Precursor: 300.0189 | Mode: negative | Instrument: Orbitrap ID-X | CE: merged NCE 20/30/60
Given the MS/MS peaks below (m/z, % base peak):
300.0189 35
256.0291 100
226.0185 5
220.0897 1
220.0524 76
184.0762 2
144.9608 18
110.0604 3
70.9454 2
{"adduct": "[M-H]-", "precursor_ion": "C13H12Cl2NO3-", "formula": "C13H13Cl2NO3", "groups": "carboxylic acid, amide, benzene ring, piperidine, aryl chloride", "smiles": "Clc1cc(C(=O)O)c(C(=O)N2CCCCC2)cc1Cl"}
